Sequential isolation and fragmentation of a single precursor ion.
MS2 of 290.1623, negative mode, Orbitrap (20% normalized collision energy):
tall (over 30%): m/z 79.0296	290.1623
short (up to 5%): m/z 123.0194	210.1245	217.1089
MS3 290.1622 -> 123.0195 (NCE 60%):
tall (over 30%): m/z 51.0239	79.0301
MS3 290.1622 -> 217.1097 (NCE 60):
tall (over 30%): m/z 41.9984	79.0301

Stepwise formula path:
C14H20N5O2- -(C3H7NO)-> C11H13N4O-
1. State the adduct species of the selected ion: [M-H]-
2. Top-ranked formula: C14H21N5O2
3. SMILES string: CN(C)C(=O)CN1CCC(NC(=O)c2ccnnc2)CC1
